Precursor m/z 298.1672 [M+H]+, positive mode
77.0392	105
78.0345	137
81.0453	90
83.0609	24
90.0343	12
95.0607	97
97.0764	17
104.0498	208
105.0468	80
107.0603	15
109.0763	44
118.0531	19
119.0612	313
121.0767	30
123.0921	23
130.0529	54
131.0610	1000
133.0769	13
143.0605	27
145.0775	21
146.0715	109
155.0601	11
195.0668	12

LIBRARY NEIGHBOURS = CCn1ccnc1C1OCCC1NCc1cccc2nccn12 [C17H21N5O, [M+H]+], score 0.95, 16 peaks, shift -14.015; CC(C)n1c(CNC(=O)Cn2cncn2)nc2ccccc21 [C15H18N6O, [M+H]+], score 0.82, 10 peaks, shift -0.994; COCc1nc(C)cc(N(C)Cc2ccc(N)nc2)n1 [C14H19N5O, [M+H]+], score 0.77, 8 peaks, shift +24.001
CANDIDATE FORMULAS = C13H28FNOS2 (+1.0 ppm), C14H24N3O2P (-2.3 ppm), C15H24ClN3O (-2.9 ppm), C16H19N5O (+3.2 ppm), C12H27NO5S (-3.6 ppm); 19 CHNOPSFCl formulas within 10 ppm
FORMULA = C16H19N5O
RDBE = 10
SMILES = Cn1ccnc1C1OCCC1NCc1cccc2nccn12
INSTRUMENT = Bruker timsTOF Pro 2
COLLISION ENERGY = 60 eV
CCS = 166.4
